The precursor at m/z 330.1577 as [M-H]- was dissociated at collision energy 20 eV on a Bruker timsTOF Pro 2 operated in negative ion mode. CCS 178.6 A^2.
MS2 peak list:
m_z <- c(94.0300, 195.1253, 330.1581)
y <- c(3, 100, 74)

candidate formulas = C16H21N5O3 (+1.6 ppm), C15H25NO7 (+5.7 ppm), C9H26N5O6P (+8.8 ppm); 35 CHNOPSFCl formulas within 10 ppm
formula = C16H21N5O3
smiles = c1ccn(CC(=O)N2CCOC(c3nc(CCC)n[nH]3)C2)c(=O)c1
